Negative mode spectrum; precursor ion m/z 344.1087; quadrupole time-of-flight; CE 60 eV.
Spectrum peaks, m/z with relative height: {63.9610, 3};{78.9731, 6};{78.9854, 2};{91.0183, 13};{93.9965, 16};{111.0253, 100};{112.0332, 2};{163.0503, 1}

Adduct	[M-H]-
Neutral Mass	345.1159
Formula	C14H20FN3O4S
Fragments	111.0253 C6H4FO-, 93.9965 CH4NO2S-, 91.0183 C6H3O-, 78.9731 HNO2S-
Groups	sulfonamide; urea; benzene ring; piperazine; aryl fluoride
Smiles	C1CN(S(C)(=O)=O)CCN1C(=O)NCCOc1ccc(F)cc1
Name	N-[2-(4-fluorophenoxy)ethyl]-4-methanesulfonylpiperazine-1-carboxamide
